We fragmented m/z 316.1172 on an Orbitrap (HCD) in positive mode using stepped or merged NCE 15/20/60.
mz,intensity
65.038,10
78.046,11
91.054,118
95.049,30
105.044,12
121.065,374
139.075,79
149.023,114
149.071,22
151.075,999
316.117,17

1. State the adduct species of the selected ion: [M+H]+
2. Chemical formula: C17H17NO5
3. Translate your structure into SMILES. c12cc(C(=O)NCc3ccc(OC)cc3OC)ccc1OCO2
